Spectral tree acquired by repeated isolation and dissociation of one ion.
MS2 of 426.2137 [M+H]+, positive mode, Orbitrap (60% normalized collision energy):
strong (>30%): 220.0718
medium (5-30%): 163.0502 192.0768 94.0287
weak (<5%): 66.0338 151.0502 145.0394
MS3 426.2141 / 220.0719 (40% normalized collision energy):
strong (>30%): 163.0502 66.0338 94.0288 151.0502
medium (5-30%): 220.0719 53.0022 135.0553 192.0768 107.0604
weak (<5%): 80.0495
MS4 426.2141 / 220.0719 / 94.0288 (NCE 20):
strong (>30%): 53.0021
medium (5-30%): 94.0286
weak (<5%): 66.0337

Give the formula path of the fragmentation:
C22H28N5O4+, minus C12H18N2O gives C10H10N3O3+
{"formula": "C22H27N5O4", "smiles": "Cn1c(=O)c2cc(C(=O)Nc3ccc(CCN4CCOCC4)cc3)n(C)c2n(C)c1=O"}
